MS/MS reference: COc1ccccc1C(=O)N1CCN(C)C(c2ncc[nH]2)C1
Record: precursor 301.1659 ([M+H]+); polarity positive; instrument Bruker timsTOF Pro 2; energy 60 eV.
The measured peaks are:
dominant | 135.045 [C8H7O2+], 77.038 [C6H5+]
intermediate | 92.026 [C4H2N3+], 79.055 [C6H7+], 120.021
Collision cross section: 166.9
